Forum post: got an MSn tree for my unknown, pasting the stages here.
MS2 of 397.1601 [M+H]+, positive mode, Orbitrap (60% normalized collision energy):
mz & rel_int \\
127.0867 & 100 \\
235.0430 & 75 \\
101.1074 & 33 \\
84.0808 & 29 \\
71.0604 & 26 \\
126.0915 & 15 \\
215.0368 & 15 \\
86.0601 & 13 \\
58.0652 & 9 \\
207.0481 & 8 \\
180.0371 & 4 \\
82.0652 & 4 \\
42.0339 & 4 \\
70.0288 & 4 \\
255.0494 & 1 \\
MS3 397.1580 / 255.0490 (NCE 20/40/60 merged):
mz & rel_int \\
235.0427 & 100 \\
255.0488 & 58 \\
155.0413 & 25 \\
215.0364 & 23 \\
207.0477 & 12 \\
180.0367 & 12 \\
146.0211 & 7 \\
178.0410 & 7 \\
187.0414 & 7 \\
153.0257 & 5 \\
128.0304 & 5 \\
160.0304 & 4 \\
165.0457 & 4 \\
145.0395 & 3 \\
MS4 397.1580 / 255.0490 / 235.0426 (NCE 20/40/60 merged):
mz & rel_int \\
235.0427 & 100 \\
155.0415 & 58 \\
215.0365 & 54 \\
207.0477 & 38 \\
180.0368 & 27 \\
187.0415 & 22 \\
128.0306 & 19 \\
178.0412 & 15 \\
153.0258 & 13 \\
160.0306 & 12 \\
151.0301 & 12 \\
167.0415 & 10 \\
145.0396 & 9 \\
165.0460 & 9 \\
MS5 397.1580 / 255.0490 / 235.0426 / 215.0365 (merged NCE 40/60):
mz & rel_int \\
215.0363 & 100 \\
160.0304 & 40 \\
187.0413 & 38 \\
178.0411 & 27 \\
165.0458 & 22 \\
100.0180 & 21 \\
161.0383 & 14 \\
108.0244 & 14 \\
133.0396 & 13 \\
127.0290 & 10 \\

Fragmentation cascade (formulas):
C17H20F3N6O2+, minus C7H14N2O gives C10H6F3N4O+, minus FH gives C10H5F2N4O+, minus FH gives C10H4FN4O+
{"formula": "C17H19F3N6O2", "smiles": "c1cnc(-n2ccc(NC(=O)N3CCN(C(C)=O)CC3C)n2)c(C(F)(F)F)c1"}
